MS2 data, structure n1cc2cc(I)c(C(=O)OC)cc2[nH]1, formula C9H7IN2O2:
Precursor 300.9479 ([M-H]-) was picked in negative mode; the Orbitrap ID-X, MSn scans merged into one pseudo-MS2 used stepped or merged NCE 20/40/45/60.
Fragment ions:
```
[50.0035:3.1];
[91.0300:9.6];
[102.0350:8.3];
[116.0375:9.2];
[126.9048:66.4];
[128.0381:5.4];
[129.0458:58.3];
[173.0352:100.0];
[300.9468:44.9]
```
